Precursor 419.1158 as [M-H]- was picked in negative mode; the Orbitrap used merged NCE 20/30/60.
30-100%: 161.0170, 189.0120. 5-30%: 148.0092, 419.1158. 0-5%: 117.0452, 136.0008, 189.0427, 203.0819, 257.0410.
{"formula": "C20H19F3N4OS", "smiles": "O=C(CSc1nc2ccccc2[nH]1)N1CCN(c2cccc(C(F)(F)F)c2)CC1"}
